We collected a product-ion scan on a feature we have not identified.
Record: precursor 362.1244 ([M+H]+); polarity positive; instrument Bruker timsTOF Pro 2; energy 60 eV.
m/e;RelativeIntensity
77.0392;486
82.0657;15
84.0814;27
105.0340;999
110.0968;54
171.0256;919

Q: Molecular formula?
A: C16H21F2NO4S
Q: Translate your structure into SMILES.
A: CS(=O)(=O)CCC1CCCCN1Cc1cccc2c1OC(F)(F)O2
